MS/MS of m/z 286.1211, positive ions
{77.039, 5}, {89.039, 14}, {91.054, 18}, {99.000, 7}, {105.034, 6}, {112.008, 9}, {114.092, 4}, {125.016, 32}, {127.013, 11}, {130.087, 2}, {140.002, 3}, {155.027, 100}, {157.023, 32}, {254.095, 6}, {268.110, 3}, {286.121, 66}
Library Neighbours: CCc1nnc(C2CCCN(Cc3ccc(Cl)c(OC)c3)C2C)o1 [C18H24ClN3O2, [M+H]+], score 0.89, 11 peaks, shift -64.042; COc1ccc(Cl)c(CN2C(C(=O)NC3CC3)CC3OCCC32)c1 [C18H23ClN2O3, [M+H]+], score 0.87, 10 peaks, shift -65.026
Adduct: [M+H]+
Candidate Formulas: C15H15F4N (-0.8 ppm), C14H20ClNO3 (+2.3 ppm), C13H20NO4P (+2.9 ppm), C9H20FN3O4S (-7.1 ppm), C13H17F2N3S (+9.5 ppm); 29 CHNOPSFCl formulas within 10 ppm
Formula: C14H20ClNO3
Precursor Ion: C14H21ClNO3+
Fragments: 254.095 C13H17ClNO2+, 155.027 C8H8ClO+, 125.016 C7H6Cl+, 112.008 C6H5Cl+, 105.034 C7H5O+, 99.000 C5H4Cl+, 91.054 C7H7+, 89.039 C7H5+
Diagnostic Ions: 125.016 = chlorobenzyl; 91.054 = benzyl/tropylium; 77.039 = phenyl
Smiles: COc1ccc(Cl)c(CN2CC(OC)CC2CO)c1
Instrument: Bruker timsTOF Pro 2
Collision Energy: stepped 20/40/60 eV
Ccs: 160.9
